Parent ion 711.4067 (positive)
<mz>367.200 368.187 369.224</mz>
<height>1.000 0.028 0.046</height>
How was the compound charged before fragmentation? [2M+Na]+
From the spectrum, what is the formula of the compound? C20H28N2O3
Assign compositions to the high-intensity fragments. 367.200 C20H28N2NaO3+
Which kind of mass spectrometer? Bruker timsTOF Pro 2
Collision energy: 20 eV
Collision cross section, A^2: 254.0
